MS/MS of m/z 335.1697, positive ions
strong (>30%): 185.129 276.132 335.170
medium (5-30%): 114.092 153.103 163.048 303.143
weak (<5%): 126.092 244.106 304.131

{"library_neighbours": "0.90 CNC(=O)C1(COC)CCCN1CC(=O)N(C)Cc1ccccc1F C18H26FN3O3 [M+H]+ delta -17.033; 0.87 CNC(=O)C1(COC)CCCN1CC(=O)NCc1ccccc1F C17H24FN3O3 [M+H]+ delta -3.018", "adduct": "[M+H]+", "neutral_mass": "334.1617", "formula": "C14H21F3N4O2", "smiles": "CNC(=O)C1(COC)CCCN1Cc1nccn1CC(F)(F)F", "instrument": "Bruker timsTOF Pro 2", "collision_energy": "20 eV", "ccs": "170.6"}
